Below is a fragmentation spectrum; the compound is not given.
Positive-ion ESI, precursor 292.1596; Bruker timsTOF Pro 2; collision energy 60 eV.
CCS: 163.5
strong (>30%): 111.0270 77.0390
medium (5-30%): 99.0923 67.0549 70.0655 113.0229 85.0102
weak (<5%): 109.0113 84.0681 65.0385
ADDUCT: [M+H]+
FRAGMENTS: 111.0270 C6H7S+, 109.0113 C6H5S+, 99.0923 C5H11N2+, 85.0102 C4H5S+, 84.0681 C4H8N2+, 70.0655 C4H8N+, 67.0549 C5H7+
FORMULA: C14H21N5S
SMILES: CC(c1ccsc1)N1CCN(Cc2ncnn2C)CC1
